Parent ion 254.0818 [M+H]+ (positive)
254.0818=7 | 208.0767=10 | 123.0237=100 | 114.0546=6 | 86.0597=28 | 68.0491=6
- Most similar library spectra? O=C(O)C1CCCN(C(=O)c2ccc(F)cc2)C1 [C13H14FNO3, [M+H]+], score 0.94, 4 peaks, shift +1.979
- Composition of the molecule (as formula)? C12H12FNO4
- Putative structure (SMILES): O=C(O)C1CC(O)CN1C(=O)c1ccc(F)cc1
- Instrument: Orbitrap ID-X
- Energy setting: 20% (normalized)
